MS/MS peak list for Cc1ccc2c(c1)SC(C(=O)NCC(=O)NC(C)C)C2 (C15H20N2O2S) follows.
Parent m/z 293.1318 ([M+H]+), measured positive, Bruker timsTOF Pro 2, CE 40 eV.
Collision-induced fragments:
big peaks (above 30% of base peak) | 149.043
mid-size peaks (5-30%) | 105.071 134.019 151.039
small peaks (below 5%) | 115.055 116.062 117.102
Ion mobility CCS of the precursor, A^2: 172.1
